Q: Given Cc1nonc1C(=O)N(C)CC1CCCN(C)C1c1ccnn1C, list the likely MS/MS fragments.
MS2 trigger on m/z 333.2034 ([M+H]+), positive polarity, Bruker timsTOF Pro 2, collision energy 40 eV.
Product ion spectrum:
strong (>30%): 95.0615 [C5H7N2+] 96.0814 [C6H10N+] 97.0891 [C6H11N+] 110.0970 [C7H12N+] 111.0194 [C4H3N2O2+] 124.0636 133.0769 [C8H9N2+] 135.0922 [C8H11N2+] 161.1075 [C10H13N2+] 192.1500 [C11H18N3+] 217.1452 [C12H17N4+] 218.1319 245.1403
medium (5-30%): 98.0608 [C5H8NO+] 154.0617 [C6H8N3O2+] 159.0922 [C10H11N2+]
